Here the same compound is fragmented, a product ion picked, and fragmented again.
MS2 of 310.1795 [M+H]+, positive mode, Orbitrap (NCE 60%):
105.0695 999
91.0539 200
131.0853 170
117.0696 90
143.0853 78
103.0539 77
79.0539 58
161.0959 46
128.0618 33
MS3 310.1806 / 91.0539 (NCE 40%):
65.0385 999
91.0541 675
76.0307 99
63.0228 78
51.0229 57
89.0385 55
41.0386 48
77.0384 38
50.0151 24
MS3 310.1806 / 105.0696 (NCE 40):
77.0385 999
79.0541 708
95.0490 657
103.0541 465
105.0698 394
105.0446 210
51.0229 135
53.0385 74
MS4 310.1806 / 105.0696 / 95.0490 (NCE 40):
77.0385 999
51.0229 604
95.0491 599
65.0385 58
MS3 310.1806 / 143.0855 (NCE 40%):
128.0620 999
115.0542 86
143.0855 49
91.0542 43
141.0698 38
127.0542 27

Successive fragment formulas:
C20H24NO2+, minus C13H17NO2 gives C7H7+
C20H24NO2+, minus C12H15NO2 gives C8H9+
C20H24NO2+, minus C9H13NO2 gives C11H11+
{"formula": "C20H23NO2", "smiles": "CC(NC(=O)C1(c2ccccc2)CCOCC1)c1ccccc1"}
